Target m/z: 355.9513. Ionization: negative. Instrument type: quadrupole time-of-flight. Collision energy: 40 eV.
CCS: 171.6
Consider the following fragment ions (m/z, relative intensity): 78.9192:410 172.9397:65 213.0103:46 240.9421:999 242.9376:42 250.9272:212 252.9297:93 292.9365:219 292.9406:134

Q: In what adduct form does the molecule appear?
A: [M-H]-
Q: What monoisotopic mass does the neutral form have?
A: 356.9583
Q: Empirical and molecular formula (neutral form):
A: C12H9BrFN3O2S
Q: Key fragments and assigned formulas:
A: 78.9192 Br-
Q: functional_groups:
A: amide, benzene ring, thiazole, aryl fluoride, aryl bromide
Q: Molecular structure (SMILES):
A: NC(=O)Cc1csc(NC(=O)c2cc(Br)ccc2F)n1
